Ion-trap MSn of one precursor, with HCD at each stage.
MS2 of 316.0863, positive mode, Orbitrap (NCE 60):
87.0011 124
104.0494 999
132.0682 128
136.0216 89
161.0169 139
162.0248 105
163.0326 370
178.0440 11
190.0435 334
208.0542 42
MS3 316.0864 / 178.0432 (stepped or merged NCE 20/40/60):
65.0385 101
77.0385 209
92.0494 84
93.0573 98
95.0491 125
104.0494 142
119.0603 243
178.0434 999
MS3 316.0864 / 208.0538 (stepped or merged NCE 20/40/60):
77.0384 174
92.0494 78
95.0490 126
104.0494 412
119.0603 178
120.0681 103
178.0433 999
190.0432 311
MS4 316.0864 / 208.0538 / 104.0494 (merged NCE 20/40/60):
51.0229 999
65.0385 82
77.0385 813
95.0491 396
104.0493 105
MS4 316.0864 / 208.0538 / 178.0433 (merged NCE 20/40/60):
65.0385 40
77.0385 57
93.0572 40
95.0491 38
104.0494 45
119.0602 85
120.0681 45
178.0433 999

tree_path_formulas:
C14H14N5O2S+, minus C6H6N2O2 gives C8H8N3S+
1. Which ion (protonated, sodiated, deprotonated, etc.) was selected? [M+H]+
2. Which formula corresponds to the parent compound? C14H13N5O2S
3. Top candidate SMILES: S(CC(=O)Nc1cc(C)on1)c1ncnn1-c1ccccc1
